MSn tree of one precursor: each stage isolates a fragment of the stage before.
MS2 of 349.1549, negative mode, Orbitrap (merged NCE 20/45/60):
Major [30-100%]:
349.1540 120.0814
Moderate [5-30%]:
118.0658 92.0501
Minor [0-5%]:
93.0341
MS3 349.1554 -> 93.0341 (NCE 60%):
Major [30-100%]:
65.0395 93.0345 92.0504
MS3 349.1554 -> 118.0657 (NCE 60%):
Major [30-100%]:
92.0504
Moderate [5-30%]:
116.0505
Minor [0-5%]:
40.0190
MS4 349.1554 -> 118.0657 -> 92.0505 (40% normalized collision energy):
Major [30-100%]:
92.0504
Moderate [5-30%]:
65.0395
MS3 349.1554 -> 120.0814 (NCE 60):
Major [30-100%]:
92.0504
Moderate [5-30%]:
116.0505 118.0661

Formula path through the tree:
C21H21N2O3- -(C13H13NO3)-> C8H8N- -(C2H2)-> C6H6N-
C21H21N2O3- -(C13H11NO3)-> C8H10N-
ADDUCT	[M-H]-
FORMULA	C21H22N2O3
CLASS	Anilides
SMILES	N(CC)(C(=O)c1c(O)c2c(CC)cccc2n(C)c1=O)c1ccccc1
NAME	Paquinimod
